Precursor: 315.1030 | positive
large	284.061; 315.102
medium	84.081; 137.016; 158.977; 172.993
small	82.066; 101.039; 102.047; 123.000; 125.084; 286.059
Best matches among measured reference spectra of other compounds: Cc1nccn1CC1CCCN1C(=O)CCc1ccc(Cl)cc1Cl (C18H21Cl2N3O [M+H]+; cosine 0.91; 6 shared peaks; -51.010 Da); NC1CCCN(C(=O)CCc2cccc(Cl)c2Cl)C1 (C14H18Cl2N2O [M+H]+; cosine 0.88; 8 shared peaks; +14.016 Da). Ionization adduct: [M+H]+. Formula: C15H20Cl2N2O. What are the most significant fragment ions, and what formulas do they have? 284.061 C14H16Cl2NO+, 172.993 C8H7Cl2+, 158.977 C7H5Cl2+, 137.016 C8H6Cl+, 84.081 C5H10N+. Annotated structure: CNCC1CCCN1C(=O)CCc1cccc(Cl)c1Cl. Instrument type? Bruker timsTOF Pro 2. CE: 20/40/60 eV combined. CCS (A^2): 163.3.
